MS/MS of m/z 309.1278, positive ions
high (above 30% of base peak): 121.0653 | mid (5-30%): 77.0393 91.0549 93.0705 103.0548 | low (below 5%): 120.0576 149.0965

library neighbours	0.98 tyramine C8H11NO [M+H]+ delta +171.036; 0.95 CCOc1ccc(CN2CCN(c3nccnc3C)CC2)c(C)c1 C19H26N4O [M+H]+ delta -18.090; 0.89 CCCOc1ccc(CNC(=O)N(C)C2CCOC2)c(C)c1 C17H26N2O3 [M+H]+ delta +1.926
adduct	[M+H]+
candidate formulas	C15H20N2O3S (+3.4 ppm), C14H23Cl2FN2 (-5.5 ppm), C10H20F4N2O2S (+7.7 ppm), C14H19F3O4 (-9.8 ppm); 43 CHNOPSFCl formulas within 10 ppm
formula	C15H20N2O3S
fragments	121.0653 C8H9O+; 103.0548 C8H7+; 93.0705 C7H9+; 91.0549 C7H7+; 77.0393 C6H5+
diagnostic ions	77.0393 = phenyl
name	1-(5-ethoxy-2,4-dimethylbenzenesulfonyl)-3,5-dimethyl-1H-pyrazole
smiles	Cc1cc(C)nn1S(=O)(=O)c1cc(OCC)c(C)cc1C
instrument	Bruker timsTOF Pro 2
collision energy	40 eV
ccs	170.6
